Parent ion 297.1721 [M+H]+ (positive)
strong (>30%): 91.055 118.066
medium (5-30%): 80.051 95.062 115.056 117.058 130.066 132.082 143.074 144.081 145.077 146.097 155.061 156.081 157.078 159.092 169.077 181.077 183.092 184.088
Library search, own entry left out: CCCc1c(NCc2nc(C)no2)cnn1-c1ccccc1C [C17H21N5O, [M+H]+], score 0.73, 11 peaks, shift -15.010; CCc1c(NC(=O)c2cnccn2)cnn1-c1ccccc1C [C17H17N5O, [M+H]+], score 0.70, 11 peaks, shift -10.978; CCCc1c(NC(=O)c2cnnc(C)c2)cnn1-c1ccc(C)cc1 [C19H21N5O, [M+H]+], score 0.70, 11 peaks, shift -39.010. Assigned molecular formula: C17H20N4O. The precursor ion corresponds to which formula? C17H21N4O+. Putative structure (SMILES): CCc1c(NCc2cc(C)on2)cnn1-c1ccccc1C. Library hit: 5-ethyl-N-[(5-methyl-1,2-oxazol-3-yl)methyl]-1-(2-methylphenyl)-1H-pyrazol-4-amine. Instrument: Bruker timsTOF Pro 2. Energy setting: 60 eV.
